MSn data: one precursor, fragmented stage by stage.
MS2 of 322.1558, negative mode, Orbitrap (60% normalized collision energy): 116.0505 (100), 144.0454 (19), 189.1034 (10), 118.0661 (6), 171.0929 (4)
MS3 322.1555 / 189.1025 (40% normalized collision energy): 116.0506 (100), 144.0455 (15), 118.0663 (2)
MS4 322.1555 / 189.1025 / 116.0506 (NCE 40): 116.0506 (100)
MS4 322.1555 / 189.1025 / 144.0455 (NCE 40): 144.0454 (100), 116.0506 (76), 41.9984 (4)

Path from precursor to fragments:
C19H20N3O2-, minus C8H7NO gives C11H13N2O-, minus C3H7NO gives C8H6N-
C19H20N3O2-, minus C8H7NO gives C11H13N2O-, minus C2H7N gives C9H6NO-
Which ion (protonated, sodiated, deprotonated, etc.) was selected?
[M-H]-
Which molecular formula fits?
C19H21N3O2
Which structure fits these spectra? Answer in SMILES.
CCNC(=O)C1Cc2ccccc2N1C(=O)NCc1ccccc1
